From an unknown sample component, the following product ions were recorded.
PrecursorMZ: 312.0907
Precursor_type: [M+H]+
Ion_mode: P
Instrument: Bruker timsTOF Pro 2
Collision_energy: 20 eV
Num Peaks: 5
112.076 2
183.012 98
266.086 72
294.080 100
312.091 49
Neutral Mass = 311.0827
Precursor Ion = C14H18NO5S+
Fragments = 294.080 C14H16NO4S+; 266.086 C13H16NO3S+; 183.012 C8H7O3S+
Neutral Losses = H2O (water) to 294.080; CH2O2 (formic acid (or H2O + CO)) to 266.086
Formula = C14H17NO5S
Rdbe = 7
Groups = carboxylic acid, amide, sulfone, benzene ring, piperidine
Smiles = CS(=O)(=O)c1cccc(C(=O)N2CCCC(C(=O)O)C2)c1
